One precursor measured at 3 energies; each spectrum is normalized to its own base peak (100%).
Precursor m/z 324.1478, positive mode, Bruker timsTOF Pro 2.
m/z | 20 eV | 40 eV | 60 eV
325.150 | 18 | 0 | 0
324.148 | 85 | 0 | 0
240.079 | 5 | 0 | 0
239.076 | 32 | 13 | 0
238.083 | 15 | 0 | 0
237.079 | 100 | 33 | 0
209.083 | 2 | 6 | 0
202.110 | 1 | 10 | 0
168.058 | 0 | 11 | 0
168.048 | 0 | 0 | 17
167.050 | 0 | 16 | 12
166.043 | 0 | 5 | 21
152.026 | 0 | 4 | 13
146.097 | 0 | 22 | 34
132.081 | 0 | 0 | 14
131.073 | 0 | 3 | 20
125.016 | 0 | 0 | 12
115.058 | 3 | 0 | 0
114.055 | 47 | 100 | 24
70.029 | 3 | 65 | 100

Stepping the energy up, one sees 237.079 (C12H14ClN2O+) lose its lead to 70.029 (C3H4NO+).
1. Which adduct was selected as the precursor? [M+H]+
2. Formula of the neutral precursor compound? C16H22ClN3O2
3. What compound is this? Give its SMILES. Cc1ccc(N2CCN(C(=O)N3CCOCC3)CC2)cc1Cl
4. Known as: 4-[4-(3-chloro-4-methylphenyl)piperazine-1-carbonyl]morpholine
